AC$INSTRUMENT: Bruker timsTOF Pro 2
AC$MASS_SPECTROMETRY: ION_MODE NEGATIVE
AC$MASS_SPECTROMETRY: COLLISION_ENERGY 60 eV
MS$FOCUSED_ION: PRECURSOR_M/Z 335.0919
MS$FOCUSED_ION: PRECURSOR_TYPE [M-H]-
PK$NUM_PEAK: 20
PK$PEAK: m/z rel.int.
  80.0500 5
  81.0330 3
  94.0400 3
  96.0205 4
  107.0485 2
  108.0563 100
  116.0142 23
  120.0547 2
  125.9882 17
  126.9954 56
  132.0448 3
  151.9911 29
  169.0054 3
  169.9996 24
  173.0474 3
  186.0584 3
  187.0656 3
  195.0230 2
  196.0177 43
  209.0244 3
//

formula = C15H17ClN4O3
smiles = n1cnc(C2CCC(CNC(=O)c3ccc(Cl)cc3OC)O2)[nH]1
